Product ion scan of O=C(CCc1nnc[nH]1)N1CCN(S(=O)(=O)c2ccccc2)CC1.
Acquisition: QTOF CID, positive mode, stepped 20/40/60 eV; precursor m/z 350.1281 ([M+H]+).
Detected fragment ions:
less abundant: 85.0764 / 86.0841
abundant: 96.0560 / 124.0513 / 227.0854 / 350.1288
